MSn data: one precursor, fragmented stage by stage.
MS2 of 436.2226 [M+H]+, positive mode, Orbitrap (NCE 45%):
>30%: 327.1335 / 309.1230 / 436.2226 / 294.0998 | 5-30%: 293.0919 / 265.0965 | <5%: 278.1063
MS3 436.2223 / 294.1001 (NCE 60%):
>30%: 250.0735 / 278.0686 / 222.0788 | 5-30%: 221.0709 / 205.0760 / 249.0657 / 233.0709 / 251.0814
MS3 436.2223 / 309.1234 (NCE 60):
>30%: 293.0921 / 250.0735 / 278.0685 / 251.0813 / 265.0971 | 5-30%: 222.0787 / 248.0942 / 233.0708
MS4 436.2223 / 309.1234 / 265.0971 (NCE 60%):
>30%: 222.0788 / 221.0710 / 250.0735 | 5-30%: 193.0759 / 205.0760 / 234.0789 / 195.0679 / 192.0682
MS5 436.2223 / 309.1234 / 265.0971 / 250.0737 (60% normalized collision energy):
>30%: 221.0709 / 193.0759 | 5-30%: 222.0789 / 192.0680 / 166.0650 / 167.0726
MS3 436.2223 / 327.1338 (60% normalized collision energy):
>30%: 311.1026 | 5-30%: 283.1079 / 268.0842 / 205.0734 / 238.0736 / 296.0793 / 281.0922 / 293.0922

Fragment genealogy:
C25H30N3O4+, minus C8H16NO gives C17H14N2O3+
C25H30N3O4+, minus C7H13NO gives C18H17N2O3+, minus C2H4O gives C16H13N2O2+, minus CH3 gives C15H10N2O2+
So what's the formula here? C25H29N3O4. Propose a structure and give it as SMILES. COc1ccc(Nc2cc(C(=O)N3CCCC(C)C3)nc3cc(OC)c(OC)cc23)cc1. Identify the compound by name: 6,7-DIMETHOXY-N-(4-METHOXYPHENYL)-2-(3-METHYLPIPERIDINE-1-CARBONYL)QUINOLIN-4-AMINE.
